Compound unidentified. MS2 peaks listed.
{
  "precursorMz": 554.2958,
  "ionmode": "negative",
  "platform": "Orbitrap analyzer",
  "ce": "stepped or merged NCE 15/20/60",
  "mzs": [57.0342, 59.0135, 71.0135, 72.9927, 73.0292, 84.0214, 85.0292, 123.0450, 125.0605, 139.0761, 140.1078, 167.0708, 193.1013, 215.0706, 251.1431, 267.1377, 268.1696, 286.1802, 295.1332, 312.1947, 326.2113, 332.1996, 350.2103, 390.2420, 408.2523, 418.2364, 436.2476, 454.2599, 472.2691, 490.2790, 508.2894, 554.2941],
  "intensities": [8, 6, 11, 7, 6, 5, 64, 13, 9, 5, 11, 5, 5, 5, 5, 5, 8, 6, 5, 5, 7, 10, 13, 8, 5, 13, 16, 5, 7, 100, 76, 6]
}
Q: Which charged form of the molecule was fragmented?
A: [M+HCOO]-
Q: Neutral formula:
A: C27H43NO8
Q: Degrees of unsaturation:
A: 7
Q: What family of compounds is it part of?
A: Lipids and lipid-like molecules > Steroids and steroid derivatives > Steroidal alkaloids
Q: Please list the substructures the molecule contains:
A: alcohol; tertiary amine; piperidine
Q: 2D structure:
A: CC1CCC2N(C1)CC1C(C(O)C(O)C3(O)C1CC14OC5(O)C(O)CCC1(C)C5CC(O)C34)C2(C)O
Q: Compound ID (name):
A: Germine
Q: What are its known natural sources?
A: Veratrum dahuricum, Veratrum album, Veratrum viride and 1 more
